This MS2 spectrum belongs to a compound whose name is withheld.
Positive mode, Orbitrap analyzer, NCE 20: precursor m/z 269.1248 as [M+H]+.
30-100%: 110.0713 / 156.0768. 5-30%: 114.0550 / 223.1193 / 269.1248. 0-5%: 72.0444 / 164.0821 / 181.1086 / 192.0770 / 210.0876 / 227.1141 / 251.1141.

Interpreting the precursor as [M+H]+ gives M = 269.1248 - 1.0073, i.e. 268.1175 Da.
The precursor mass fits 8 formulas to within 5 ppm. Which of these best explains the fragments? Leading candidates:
C11H16N4O4 +1.4 ppm, 100%
C9H18F2N4OS +2.2 ppm, 37%
C8H17FN4O5 -2.9 ppm, 13%
C11H24O3S2 +3.1 ppm, 9%
C12H12N8 -3.6 ppm, 32%
The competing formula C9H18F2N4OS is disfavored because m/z 156.0768, explained by C11H16N4O4 as C6H10N3O2+, is not a subformula ion of it.
In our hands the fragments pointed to C11H16N4O4: +1.4 ppm, RDBE 6.
What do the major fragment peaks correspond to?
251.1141 C11H15N4O3+, loss of water (H2O)
223.1193 C10H15N4O2+, loss of formic acid (or H2O + CO) (CH2O2)
210.0876 C9H12N3O3+, loss of C2H5NO
156.0768 C6H10N3O2+, loss of C5H7NO2
114.0550 C5H8NO2+, loss of C6H9N3O2
110.0713 C5H8N3+, loss of C6H9NO4; histidine immonium
Name: Acetylcarnosine; Formula: C11H16N4O4; SMILES: CC(=O)NCCC(=O)NC(Cc1cnc[nH]1)C(=O)O
Compound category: Peptidomimetics / Hybrid peptides
